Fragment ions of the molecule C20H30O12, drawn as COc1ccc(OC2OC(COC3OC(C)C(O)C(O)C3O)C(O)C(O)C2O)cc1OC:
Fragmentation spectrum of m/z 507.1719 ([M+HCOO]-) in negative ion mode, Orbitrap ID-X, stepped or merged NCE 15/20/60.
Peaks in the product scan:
44.998 11 CHO2-
59.014 47 C2H3O2-
71.014 21 C3H3O2-
73.029 10 C3H5O2-
85.029 9 C4H5O2-
89.024 19 C3H5O3-
97.029 5 C5H5O2-
101.024 23 C4H5O3-
103.040 25 C4H7O3-
119.035 11 C4H7O4-
123.008 10 C6H3O3-
125.024 24 C6H5O3-
138.032 17 C7H6O3-
145.050 8 C6H9O4-
163.061 51 C6H11O5-
247.081 7 C10H15O7-
307.102 100 C12H19O9-
461.165 10 C20H29O12-
507.170 6
